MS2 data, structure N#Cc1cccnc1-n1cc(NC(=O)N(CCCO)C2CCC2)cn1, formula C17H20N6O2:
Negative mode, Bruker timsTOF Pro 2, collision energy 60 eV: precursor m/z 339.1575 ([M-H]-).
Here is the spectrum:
- +++ over 30%: 101.0140 [C6HN2-], 108.0203 [C4H2N3O-], 128.0250, 155.0373 [C8H3N4-], 156.0441, 183.0288 [C9H3N4O-]
- ++ 5 to 30%: 74.0023 [C5N-], 117.0482, 118.0394, 157.0582, 167.0360 [C9H3N4-], 210.0413 [C10H4N5O-]
- + up to 5%: 70.0663 [C4H8N-], 100.0779 [C5H10NO-], 165.0354
CCS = 189.1
